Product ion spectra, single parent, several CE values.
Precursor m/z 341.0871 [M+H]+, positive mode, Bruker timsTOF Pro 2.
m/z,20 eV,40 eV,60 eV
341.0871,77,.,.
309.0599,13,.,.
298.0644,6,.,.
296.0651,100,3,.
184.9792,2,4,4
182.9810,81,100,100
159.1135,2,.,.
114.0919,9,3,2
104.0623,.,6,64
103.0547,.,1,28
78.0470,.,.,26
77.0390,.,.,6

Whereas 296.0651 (C14H19BrNO+) is the most intense fragment under gentle conditions, 182.9810 (C8H8Br+) prevails under harsh ones.
formula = C15H21BrN2O2
smiles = N1(Cc2ccc(C)cc2Br)CCCC1(COC)C(N)=O
